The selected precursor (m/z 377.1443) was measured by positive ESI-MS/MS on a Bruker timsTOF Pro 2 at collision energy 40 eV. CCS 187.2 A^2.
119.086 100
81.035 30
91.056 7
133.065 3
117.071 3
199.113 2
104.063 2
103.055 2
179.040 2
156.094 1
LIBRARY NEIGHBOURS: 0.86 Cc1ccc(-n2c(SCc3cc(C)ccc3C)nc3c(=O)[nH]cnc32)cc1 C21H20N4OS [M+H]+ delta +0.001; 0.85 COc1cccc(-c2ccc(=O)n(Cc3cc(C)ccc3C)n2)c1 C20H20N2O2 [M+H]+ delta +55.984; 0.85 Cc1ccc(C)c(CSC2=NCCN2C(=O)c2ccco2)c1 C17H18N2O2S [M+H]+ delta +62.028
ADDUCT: [M+H]+
NEUTRAL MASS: 376.1358
FORMULA: C21H20N4OS
FRAGMENTS: 119.086 C9H11+; 91.056 C7H7+; 81.035 C5H5O+
GROUPS: thioether, benzene ring, pyridine, furan
SMILES: Cc1ccc(CSc2nnc(-c3ccccn3)n2Cc2ccco2)cc1C
